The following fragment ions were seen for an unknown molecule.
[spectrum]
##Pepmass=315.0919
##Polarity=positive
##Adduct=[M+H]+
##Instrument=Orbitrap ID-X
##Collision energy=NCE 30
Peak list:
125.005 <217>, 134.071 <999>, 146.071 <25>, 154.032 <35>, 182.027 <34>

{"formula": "C15H14N4O2S", "name": "N-(1H-1,3-BENZODIAZOL-2-YL)-2-[(3-METHYLTHIOPHEN-2-YL)FORMAMIDO]ACETAMIDE", "smiles": "c1ccc2[nH]c(NC(=O)CNC(=O)c3sccc3C)nc2c1"}
